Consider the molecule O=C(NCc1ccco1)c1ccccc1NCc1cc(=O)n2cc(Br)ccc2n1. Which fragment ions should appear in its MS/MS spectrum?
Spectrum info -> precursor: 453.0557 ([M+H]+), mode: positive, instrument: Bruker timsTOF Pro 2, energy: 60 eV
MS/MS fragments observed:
- s (>30%): 236.9665, 208.9716, 120.0447
- m (5-30%): 337.9923, 309.9982, 300.0102, 155.9448, 92.0495
Ion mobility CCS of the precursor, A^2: 198.3
